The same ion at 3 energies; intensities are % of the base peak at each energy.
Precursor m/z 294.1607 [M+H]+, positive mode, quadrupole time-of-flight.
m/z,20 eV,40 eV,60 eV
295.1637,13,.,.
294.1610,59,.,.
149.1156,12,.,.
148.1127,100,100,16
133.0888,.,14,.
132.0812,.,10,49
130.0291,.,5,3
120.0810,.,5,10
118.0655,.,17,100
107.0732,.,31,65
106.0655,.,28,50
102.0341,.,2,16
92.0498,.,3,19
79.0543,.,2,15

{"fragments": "148.1127 C10H14N+; 133.0888 C9H11N+; 132.0812 C9H10N+; 107.0732 C7H9N+; 106.0655 C7H8N+; 102.0341 C7H4N+; 92.0498 C6H6N+; 79.0543 C6H7+", "formula": "C18H19N3O", "smiles": "Cc1cccnc1C(NC(=O)c1cccc(C#N)c1)C(C)C"}
